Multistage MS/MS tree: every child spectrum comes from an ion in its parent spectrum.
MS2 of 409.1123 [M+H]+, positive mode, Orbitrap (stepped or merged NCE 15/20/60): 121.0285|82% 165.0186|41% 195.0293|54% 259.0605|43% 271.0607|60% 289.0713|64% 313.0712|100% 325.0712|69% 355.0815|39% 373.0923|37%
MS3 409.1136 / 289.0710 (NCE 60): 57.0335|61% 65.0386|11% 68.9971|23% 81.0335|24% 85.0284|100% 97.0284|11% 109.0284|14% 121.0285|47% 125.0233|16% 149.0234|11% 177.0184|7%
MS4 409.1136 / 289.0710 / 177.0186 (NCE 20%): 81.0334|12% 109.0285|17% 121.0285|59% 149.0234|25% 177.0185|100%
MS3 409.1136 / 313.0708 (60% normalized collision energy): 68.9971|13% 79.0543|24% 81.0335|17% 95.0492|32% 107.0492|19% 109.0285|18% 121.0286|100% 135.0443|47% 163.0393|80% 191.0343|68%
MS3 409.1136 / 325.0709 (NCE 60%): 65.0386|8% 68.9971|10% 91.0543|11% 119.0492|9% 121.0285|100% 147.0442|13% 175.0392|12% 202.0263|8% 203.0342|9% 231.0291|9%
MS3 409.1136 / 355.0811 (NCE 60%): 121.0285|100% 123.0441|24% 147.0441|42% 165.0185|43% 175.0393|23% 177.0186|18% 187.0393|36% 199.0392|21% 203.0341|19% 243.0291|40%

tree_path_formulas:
C19H21O10+, minus C4H8O4 gives C15H13O6+, minus C6H8O2 gives C9H5O4+
C19H21O10+, minus C2H8O4 gives C17H13O6+
C19H21O10+, minus CH8O4 gives C18H13O6+
C19H21O10+, minus H6O3 gives C19H15O7+
1. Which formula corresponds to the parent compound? C19H20O10
2. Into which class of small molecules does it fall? Organic oxygen compounds > Organooxygen compounds > Carbohydrates and carbohydrate conjugates
3. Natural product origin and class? Polyketides / Phloroglucinols
4. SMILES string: c1(C(=O)c2c(O)cc(O)c(C3OC(CO)C(O)C(O)C3O)c2O)ccc(O)cc1
5. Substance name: Iriflophenone 3-C-glucoside
6. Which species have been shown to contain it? Aquilaria sinensis
